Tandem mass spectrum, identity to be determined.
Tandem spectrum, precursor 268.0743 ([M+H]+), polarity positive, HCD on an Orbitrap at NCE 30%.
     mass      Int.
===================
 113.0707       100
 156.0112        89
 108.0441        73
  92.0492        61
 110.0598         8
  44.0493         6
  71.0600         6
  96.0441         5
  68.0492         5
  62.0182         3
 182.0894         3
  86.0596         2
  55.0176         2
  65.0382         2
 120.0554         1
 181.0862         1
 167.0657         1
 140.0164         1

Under [M+H]+, neutral M equals 268.0743 - 1.0073 = 267.0670 Da.
14 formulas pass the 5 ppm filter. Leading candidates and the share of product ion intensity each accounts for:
C6H14ClN7OS +0.4 ppm, 99%
C8H11F2N3O5 +1.3 ppm, 73%
C11H13N3O3S -2.8 ppm, 99%
C9H7F2N7O -3.7 ppm, 70%
Tied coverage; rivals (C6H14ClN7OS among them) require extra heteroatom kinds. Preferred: C11H13N3O3S, -2.8 ppm, RDBE 7.
Consistent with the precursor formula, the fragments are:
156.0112 C6H6NO2S+, loss of C5H8N2O
113.0707 C5H9N2O+, loss of C6H5NO2S
96.0441 C5H6NO+, loss of C6H8N2O2S
92.0492 C6H6N+, loss of C5H8N2O3S
71.0600 C3H7N2+, loss of C8H7NO3S
Matched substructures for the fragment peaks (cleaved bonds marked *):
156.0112 *S(=O)(=O)c1ccc(N)cc1
113.0707 *Nc1onc(C)c1C
96.0441 *c1onc(C)c1C
92.0492 *c1ccc(N)cc1
Compound: sulfisoxazole. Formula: C11H13N3O3S. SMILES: Cc1noc(NS(=O)(=O)c2ccc(N)cc2)c1C.
Class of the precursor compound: Benzenesulfonamides
